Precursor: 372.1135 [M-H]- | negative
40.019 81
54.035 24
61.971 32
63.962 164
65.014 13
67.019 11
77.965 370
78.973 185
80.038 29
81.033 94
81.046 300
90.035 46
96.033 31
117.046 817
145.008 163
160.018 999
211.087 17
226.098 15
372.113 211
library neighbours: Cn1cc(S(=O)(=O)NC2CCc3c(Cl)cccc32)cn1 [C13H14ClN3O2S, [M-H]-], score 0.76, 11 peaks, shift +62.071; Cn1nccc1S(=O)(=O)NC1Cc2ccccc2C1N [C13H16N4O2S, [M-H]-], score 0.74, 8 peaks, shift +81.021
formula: C17H19N5O3S
groups: amide, nitrile, sulfonamide, benzene ring, piperidine, imidazole
smiles: N1(S(=O)(=O)c2cn(C)cn2)CCC(C(=O)Nc2cccc(C#N)c2)CC1
name: N-(3-cyanophenyl)-1-[(1-methyl-1H-imidazol-4-yl)sulfonyl]piperidine-4-carboxamide
instrument: Orbitrap ID-X, MSn scans merged into one pseudo-MS2
collision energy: merged NCE 20/40/45/60
